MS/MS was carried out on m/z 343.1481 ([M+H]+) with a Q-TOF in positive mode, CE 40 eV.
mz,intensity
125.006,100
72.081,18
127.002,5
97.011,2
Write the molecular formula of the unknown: C19H22N2O2S. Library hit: 3-methyl-N-[1-oxo-3-phenyl-1-(pyrrolidin-1-yl)propan-2-yl]thiophene-2-carboxamide. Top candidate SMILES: Cc1ccsc1C(=O)NC(Cc1ccccc1)C(=O)N1CCCC1.
